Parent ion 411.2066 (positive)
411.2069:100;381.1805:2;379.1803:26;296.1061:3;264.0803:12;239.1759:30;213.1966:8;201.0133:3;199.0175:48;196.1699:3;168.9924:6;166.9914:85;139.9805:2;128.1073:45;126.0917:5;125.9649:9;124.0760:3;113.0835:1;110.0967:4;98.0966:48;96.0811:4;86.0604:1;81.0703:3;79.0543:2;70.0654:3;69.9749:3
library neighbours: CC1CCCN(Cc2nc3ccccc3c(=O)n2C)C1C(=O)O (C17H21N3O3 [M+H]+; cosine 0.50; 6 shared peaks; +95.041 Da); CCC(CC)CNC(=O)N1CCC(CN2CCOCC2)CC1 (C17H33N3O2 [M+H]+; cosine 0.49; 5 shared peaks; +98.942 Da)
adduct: [M+H]+
formula: C19H30N4O4S
fragments: 199.0175 C7H7N2O3S+, 166.9914 C6H3N2O2S+, 98.0966 C6H12N+
groups: ester; methoxy; tertiary amine; urea; piperidine; morpholine
smiles: C1(CN2CC(C)OC(C)C2)CCN(C(=O)Nc2snc(C)c2C(=O)OC)CC1
instrument: Bruker timsTOF Pro 2
collision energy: 20/40/60 eV combined
ccs: 194.2
